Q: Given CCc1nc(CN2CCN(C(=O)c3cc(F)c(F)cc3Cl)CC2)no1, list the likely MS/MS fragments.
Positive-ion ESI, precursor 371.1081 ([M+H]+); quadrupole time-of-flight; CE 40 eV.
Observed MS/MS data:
strong (>30%): 174.9766
medium (5-30%): 218.0185 244.0340 273.0605
weak (<5%): 98.0846
